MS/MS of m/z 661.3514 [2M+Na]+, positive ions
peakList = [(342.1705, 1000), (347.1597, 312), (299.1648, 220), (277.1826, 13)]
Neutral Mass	319.1808
Formula	C16H22FN5O
Smiles	n1(CC)c(CN2CCCN(C(N)=O)CC2)nc2cc(F)ccc21
Instrument	Bruker timsTOF Pro 2
Collision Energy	stepped 20/40/60 eV
Ccs	243.9
